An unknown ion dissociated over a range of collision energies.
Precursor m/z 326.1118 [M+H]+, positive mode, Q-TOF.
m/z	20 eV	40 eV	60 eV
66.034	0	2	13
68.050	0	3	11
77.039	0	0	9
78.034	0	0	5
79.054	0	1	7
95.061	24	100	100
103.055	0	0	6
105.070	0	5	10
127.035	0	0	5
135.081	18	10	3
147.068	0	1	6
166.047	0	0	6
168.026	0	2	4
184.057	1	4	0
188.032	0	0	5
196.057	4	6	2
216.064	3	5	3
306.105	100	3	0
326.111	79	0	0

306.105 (C15H14F2N3O2+) dominates at low energy and 95.061 (C5H7N2+) at high energy.
- Molecular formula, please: C15H14F3N3O2
- Canonical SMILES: Cc1ccn(CC(=O)N2CCOc3ccc(C(F)(F)F)cc32)n1
